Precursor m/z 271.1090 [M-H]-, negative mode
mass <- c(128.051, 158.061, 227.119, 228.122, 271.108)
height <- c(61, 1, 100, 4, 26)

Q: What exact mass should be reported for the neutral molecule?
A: 272.1161
Q: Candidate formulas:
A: C15H16N2O3 (+0.7 ppm), C12H17FN2O4 (-3.5 ppm), C13H13FN6 (-8.4 ppm); 28 CHNOPSFCl formulas within 10 ppm
Q: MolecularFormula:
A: C15H16N2O3
Q: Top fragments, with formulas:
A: 227.119 C14H15N2O-; 128.051 C9H6N-
Q: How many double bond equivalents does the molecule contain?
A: 9
Q: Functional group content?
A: carboxylic acid; amide; benzene ring; pyridine
Q: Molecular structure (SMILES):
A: c12ccc(C(=O)NC(C(=O)O)C(C)C)cc1cccn2
Q: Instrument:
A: Bruker timsTOF Pro 2
Q: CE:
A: 20/40/60 eV combined
Q: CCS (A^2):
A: 170.1
